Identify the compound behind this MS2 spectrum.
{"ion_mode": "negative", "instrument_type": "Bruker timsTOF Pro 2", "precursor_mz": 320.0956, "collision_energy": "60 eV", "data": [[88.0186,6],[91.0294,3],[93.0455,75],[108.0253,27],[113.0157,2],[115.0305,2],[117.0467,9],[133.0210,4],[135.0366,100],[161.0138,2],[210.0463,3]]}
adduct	[M-H]-
neutral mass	321.1026
precursor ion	C17H11FN5O-
fragments	135.0366 C7H4FN2-, 133.0210 C7H2FN2-, 108.0253 C6H3FN-, 93.0455 C5H5N2-, 91.0294 C5H3N2-, 88.0186 C6H2N-
formula	C17H12FN5O
rdbe	14
groups	amide; nitrile; benzene ring; pyridine; pyrazole; aryl fluoride
smiles	c1ccnc(-n2ncc(C(=O)Nc3ccc(F)c(C#N)c3)c2C)c1
